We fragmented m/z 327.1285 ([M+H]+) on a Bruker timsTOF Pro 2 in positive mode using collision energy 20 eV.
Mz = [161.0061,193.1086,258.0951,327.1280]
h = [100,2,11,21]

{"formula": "C17H18N4OS", "precursor_ion": "C17H19N4OS+", "smiles": "n1(CC2CCN(C(=O)c3cc4ccccc4s3)CC2)cncn1", "name": "1-(1-benzothiophene-2-carbonyl)-4-[(1H-1,2,4-triazol-1-yl)methyl]piperidine"}
